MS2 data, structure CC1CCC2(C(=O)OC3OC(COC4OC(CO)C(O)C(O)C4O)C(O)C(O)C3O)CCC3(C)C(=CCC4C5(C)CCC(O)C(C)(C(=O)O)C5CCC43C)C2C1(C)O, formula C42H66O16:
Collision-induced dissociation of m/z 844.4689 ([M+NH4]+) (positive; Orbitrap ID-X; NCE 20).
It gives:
strong (>30%): 439.321 457.331 145.049 163.060
medium (5-30%): 421.310 85.028 393.315 127.039 467.316 485.326 411.326 221.154 324.128 503.337 325.113 97.028 237.148 247.169 449.305 342.140
